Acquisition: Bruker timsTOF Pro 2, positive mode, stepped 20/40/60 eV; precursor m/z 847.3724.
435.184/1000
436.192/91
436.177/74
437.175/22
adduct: [2M+Na]+
formula: C22H25FN4O3
